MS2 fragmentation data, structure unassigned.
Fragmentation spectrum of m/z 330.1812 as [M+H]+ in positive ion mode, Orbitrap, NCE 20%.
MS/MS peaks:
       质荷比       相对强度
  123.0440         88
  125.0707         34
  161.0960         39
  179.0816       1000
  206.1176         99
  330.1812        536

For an [M+H]+ ion, the uncharged species has mass 330.1812 - 1.0073 = 329.1739 Da.
Only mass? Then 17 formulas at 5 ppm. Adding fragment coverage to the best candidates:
C18H23N3O3 -0.1 ppm, 100%
C12H24N7O2P +3.1 ppm, 100%
C15H24FN3O4 -3.5 ppm, 100%
C11H20FN9O2 +4.6 ppm, 100%
Tied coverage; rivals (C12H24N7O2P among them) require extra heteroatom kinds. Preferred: C18H23N3O3, -0.1 ppm, RDBE 9.
MS2 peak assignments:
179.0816 C9H11N2O2+, loss of C9H13NO
125.0707 C6H9N2O+, loss of C12H15NO2
We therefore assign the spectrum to C(CNC(=O)Cn1cnc(C(C)C)cc1=O)c1cccc(OC)c1, a compound of formula C18H23N3O3.
